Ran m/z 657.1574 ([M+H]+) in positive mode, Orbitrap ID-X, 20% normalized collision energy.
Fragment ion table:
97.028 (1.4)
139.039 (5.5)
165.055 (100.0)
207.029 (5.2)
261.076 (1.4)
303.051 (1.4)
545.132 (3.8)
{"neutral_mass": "656.1490", "precursor_ion": "C30H29N2O15+", "fragments": "207.029 C10H7O5+, 165.055 C9H9O3+, 139.039 C7H7O3+", "formula": "C30H28N2O15", "rdbe": "18", "class": "Nucleosides, nucleotides, and analogues > Pyrimidine nucleosides", "groups": "carboxylic acid; ester; phenol; methoxy; benzene ring; pyrimidine", "smiles": "C=C(Oc1cc(C(=O)OCC2OC(n3ccc(=O)[nH]c3=O)C(OC(C)=O)C2OC(=O)c2c(C)cc(O)cc2OC)ccc1O)C(=O)O"}
